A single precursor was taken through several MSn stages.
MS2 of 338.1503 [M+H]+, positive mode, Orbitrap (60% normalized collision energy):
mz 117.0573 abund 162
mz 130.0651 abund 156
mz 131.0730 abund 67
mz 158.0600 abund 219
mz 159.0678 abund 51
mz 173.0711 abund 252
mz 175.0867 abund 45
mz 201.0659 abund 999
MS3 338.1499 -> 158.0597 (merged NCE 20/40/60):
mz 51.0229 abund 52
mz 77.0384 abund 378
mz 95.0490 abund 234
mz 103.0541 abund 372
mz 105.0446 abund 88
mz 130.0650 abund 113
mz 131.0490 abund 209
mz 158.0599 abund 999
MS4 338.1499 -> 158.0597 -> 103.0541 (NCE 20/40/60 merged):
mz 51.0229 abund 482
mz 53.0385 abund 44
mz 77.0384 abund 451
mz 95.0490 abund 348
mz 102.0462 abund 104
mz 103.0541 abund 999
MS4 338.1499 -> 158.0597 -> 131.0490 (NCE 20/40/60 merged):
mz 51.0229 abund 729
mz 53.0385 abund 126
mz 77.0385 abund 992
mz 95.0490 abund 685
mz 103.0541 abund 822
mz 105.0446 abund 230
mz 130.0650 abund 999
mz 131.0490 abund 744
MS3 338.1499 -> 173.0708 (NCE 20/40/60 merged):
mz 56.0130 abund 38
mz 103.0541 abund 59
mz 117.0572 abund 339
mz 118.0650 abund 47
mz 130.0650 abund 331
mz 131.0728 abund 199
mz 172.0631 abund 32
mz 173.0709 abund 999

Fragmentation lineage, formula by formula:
C19H20N3O3+ -(C9H12N2O2)-> C10H8NO+ -(C2HNO)-> C8H7+
C19H20N3O3+ -(C9H12N2O2)-> C10H8NO+ -(CHN)-> C9H7O+
C19H20N3O3+ -(C9H11NO2)-> C10H9N2O+
Formula: C19H19N3O3
Smiles: c1(-c2ccc(CNC(=O)Nc3ccccc3OCC)cn2)ccco1
